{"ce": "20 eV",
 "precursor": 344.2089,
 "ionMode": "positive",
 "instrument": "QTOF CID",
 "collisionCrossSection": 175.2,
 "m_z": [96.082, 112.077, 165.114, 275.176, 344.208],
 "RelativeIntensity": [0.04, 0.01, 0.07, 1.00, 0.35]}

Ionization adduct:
[M+H]+
Neutral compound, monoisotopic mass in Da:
343.2008
Formula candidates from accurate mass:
C18H25N5O2 (+2.3 ppm), C10H29N7O4S (+4.2 ppm), C12H27F2N5O4 (-4.3 ppm), C13H26ClN9 (+4.8 ppm); 28 CHNOPSFCl formulas within 10 ppm
So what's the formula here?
C18H25N5O2
Label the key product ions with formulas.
275.176 C16H23N2O2+, 165.114 C8H13N4+, 96.082 C6H10N+
Inferred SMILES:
COc1ccc(CCNC(=O)CN2CCCC2Cn2cncn2)cc1
